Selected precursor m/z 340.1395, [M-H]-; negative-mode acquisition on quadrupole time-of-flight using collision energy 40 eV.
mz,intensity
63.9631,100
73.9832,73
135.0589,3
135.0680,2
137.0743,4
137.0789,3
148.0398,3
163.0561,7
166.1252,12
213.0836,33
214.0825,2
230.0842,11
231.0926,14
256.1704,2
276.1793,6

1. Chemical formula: C17H24FNO3S
2. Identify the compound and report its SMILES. CC(C(=O)NCC1CCCCC1)S(=O)(=O)Cc1ccc(F)cc1
